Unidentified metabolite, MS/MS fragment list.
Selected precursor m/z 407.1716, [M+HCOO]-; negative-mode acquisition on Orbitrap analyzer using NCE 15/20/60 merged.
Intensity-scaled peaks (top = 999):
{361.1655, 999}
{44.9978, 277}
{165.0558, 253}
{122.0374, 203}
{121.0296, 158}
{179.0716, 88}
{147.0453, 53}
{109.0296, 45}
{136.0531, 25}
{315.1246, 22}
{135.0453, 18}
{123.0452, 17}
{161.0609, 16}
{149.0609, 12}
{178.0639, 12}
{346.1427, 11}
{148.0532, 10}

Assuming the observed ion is [M+HCOO]-, M is 407.1716 - 44.9982 = 362.1734 Da.
34 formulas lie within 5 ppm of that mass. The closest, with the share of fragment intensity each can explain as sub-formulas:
C16H22F4N4O +1.2 ppm, 88%
C20H26O6 +1.3 ppm, 88%
C14H19FN10O +1.8 ppm, 88%
Tied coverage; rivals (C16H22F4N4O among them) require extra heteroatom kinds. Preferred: C20H26O6, +1.3 ppm, RDBE 8.
Taking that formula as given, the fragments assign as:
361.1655 C20H25O6-, loss of formic acid from the adduct (CH2O2)
179.0716 C10H11O3-, loss of C11H16O5
165.0558 C9H9O3-, loss of C12H18O5
122.0374 C7H6O2-, loss of C14H21O6
121.0296 C7H5O2-, loss of C14H22O6
Annotated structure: Secoisolariciresinol (C20H26O6), c1cc(O)c(OC)cc1CC(CO)C(CO)Cc1ccc(O)c(OC)c1
What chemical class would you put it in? Lignans, neolignans and related compounds > Dibenzylbutane lignans
Taxa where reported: Vitis vinifera, Taxus wallichiana, Solanum lycopersicum and others
